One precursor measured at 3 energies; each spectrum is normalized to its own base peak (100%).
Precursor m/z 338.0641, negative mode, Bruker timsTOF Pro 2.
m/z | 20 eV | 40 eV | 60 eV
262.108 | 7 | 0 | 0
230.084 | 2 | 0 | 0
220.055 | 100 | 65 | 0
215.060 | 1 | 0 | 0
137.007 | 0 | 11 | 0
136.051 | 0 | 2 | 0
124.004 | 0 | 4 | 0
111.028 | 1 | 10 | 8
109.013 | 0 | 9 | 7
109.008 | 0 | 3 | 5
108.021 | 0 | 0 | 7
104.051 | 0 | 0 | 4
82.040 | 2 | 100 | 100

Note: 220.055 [C10H10N3OS-] is the top peak at low CE, replaced by 82.040 [C3H4N3-] once the energy is high.
1. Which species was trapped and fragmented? [M-H]-
2. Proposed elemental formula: C14H17N3O3S2
3. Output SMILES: O=C(CCc1cccs1)Nc1ccnn1C1CCS(=O)(=O)C1
4. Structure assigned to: N-[1-(1,1-dioxo-1lambda6-thiolan-3-yl)-1H-pyrazol-5-yl]-3-(thiophen-2-yl)propanamide
